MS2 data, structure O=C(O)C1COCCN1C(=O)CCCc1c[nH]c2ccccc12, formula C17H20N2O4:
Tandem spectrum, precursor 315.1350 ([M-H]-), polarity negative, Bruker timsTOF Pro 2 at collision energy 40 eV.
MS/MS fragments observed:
intense (> 30 %): [202.0873]
moderate (5–30 %): [116.0504 [C8H6N-]	130.0507 [C5H8NO3-]	156.0814 [C11H10N-]	158.0977 [C11H12N-]	184.0770 [C12H10NO-]]
faint (≤ 5 %): [155.0731 [C8H11O3-]	166.0651 [C12H8N-]]
